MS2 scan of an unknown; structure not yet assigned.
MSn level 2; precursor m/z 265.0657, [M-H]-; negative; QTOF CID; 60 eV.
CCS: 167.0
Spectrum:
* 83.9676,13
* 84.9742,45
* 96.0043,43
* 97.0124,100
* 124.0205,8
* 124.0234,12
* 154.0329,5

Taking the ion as [M-H]-, the neutral mass is 265.0657 + 1.0073 = 266.0730 Da.
31 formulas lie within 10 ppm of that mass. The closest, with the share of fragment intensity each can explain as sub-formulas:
C12H14N2O3S +1.7 ppm, 100%
C9H15FN2O4S -2.6 ppm, 100%
C7H15ClN6OS +5.0 ppm, 97%
C8H13F2N4O2P -5.4 ppm, 94%
Equal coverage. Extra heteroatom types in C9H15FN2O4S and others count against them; C12H14N2O3S stands (+1.7 ppm, RDBE 7).
Fragment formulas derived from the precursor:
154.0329 C7H8NOS-, loss of C5H5NO2
124.0234 C6H6NS-, loss of C6H7NO3
96.0043 C5H4S-, loss of C7H9N2O3
Possible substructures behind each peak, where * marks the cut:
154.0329 *C(=O)c1csc(C2CC2)n1
124.0234 *c1csc(C2CC2)n1
Everything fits 2-[N-cyclopropyl-1-(2-cyclopropyl-1,3-thiazol-4-yl)formamido]acetic acid, C12H14N2O3S, SMILES O=C(O)CN(C(=O)c1csc(C2CC2)n1)C1CC1.
